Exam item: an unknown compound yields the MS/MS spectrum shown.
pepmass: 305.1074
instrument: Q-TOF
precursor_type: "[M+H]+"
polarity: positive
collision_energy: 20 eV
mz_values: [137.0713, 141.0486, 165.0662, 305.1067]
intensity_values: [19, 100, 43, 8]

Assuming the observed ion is [M+H]+, M is 305.1074 - 1.0073 = 304.1001 Da.
Filtering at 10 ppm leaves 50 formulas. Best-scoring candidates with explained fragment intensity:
C15H22Cl2O2 +1.4 ppm, 100%
C14H22ClO3P +2.0 ppm, 100%
C12H23Cl2FO3 -2.3 ppm, 100%
C14H16N4O2S +2.4 ppm, 100%
Both C14H16N4O2S and C15H22Cl2O2 account for the product ions equally. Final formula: C14H16N4O2S (+2.4 ppm, RDBE 9).
Peak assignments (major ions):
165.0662 C8H9N2O2+, loss of C6H8N2S
141.0486 C6H9N2S+, loss of C8H8N2O2
137.0713 C7H9N2O+, loss of C7H8N2OS
Hence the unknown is Cc1nc(C)c(CC(=O)Nc2nc(C3CC3)cs2)c(=O)[nH]1, corresponding to C14H16N4O2S.
